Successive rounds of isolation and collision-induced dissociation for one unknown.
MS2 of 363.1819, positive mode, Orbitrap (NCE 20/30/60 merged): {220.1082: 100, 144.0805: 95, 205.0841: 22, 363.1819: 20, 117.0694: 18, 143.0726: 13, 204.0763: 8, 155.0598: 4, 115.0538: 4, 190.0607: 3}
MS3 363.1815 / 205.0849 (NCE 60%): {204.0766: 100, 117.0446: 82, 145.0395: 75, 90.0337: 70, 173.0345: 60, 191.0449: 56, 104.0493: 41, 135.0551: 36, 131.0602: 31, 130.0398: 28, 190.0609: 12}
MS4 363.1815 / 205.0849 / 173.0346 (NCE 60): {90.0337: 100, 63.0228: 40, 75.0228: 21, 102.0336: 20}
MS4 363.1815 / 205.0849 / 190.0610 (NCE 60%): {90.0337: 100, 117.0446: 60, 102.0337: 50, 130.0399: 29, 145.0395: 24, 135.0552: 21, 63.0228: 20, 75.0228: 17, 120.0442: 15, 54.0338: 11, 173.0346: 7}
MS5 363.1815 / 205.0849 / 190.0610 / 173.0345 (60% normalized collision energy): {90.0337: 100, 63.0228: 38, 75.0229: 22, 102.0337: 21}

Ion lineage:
C21H23N4O2+, minus C11H12N gives C10H11N3O2+, minus CH6N gives C9H5N2O2+
C21H23N4O2+, minus C11H12N gives C10H11N3O2+, minus CH3 gives C9H8N3O2+, minus H3N gives C9H5N2O2+
Adduct: [M+H]+
Formula: C21H22N4O2
Class: Organoheterocyclic compounds > Indoles and derivatives > Indoles
Smiles: Cc1noc2nc(C(C)C)cc(C(=O)NCCc3c[nH]c4ccccc34)c12
